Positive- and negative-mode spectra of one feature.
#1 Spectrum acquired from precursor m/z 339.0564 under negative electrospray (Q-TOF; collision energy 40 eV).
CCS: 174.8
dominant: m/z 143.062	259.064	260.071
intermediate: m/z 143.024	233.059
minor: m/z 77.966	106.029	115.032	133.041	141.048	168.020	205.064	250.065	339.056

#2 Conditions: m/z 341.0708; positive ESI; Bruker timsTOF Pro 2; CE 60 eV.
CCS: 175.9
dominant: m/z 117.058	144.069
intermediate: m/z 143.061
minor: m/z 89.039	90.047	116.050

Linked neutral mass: 340.0637 from 339.0564 as [M-H]-; 340.0635 from 341.0708 as [M+H]+
{"formula": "C16H12N4O3S", "fragments": "from the [M-H]- precursor, 143.062 C9H7N2-", "smiles": "Cc1noc2ncc(S(=O)(=O)Nc3cccc4cccnc34)cc12", "name": "3-methyl-N-(quinolin-8-yl)-[1,2]oxazolo[5,4-b]pyridine-5-sulfonamide"}
